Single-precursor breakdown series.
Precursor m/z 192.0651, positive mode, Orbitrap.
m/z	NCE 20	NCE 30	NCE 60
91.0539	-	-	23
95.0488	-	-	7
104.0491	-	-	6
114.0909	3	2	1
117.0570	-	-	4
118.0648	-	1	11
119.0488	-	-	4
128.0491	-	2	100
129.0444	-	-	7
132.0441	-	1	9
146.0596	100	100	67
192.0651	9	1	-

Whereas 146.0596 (C9H8NO+) is the most intense fragment under gentle conditions, 128.0491 (C9H6N+) prevails under harsh ones.
Adduct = [M+H]+
Fragments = 146.0596 C9H8NO+, 128.0491 C9H6N+, 118.0648 C8H8N+, 91.0539 C7H7+
Formula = C10H9NO3
Smiles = O=C1CC(C(=O)O)c2ccccc2N1
